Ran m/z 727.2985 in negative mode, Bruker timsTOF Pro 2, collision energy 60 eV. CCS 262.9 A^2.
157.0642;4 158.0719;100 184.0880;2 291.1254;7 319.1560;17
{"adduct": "[2M-H]-", "neutral_mass": "364.1535", "formula": "C20H20N4O3", "precursor_ion": "C40H39N8O6-", "fragments": "319.1560 C19H19N4O-; 291.1254 C17H15N4O-; 158.0719 C9H8N3-", "smiles": "COc1cccc(C(C(=O)O)N2CCn3c(nnc3-c3ccccc3)C2)c1", "name": "2-(3-methoxyphenyl)-2-{3-phenyl-5H,6H,7H,8H-[1,2,4]triazolo[4,3-a]pyrazin-7-yl}acetic acid"}
